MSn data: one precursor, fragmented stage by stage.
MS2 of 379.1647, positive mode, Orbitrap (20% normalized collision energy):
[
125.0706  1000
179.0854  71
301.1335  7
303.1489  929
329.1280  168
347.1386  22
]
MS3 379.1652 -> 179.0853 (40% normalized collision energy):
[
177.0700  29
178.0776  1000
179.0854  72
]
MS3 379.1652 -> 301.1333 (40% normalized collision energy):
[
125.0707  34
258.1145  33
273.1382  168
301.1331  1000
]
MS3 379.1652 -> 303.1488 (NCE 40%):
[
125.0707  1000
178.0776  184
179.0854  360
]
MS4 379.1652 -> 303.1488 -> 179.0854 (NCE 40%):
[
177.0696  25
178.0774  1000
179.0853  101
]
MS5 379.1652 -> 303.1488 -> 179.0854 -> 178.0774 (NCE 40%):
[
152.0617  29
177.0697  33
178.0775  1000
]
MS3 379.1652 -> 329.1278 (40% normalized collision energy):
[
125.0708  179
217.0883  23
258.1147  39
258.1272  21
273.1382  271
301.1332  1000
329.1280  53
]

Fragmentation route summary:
C22H23N2O4+ -(C8H12N2O4)-> C14H11+
C22H23N2O4+ -(C2H6O3)-> C20H17N2O+
C22H23N2O4+ -(C2H4O3)-> C20H19N2O+ -(C6H8N2O)-> C14H11+ -(H)-> C14H10+
C22H23N2O4+ -(CH6O2)-> C21H17N2O2+
- Adduct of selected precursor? [M+H]+
- From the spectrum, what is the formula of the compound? C22H22N2O4
- Identify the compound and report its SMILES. COC(c1ccccc1)(c1ccccc1)C(Oc1nc(C)cc(C)n1)C(=O)O
- Any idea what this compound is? Ambrisentan
